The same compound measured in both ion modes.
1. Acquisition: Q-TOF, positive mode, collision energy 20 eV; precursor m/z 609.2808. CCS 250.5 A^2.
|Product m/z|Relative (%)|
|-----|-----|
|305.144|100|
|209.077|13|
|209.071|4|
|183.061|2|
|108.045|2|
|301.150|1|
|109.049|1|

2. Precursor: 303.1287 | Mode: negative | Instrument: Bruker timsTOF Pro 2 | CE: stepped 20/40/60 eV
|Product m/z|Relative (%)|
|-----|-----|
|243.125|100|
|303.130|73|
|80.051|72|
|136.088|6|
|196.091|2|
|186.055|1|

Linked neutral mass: 304.1368 from 609.2808 as [2M+H]+; 304.1360 from 303.1287 as [M-H]-
FORMULA: C15H20N4OS
FRAGMENTS: from the [2M+H]+ precursor, 305.144 C15H21N4OS+
SMILES: CCn1cc(C2CSCCN2C(=O)c2c[nH]cc2C)cn1
